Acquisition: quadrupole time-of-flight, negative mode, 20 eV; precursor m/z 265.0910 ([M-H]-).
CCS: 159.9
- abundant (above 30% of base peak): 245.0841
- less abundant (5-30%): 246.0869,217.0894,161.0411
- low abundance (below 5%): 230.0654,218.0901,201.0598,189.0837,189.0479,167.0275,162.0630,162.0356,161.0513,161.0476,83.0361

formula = C12H12F2N4O
smiles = Cn1cnnc1NC(=O)CCc1ccc(F)cc1F
name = 3-(2,4-difluorophenyl)-N-(4-methyl-4H-1,2,4-triazol-3-yl)propanamide
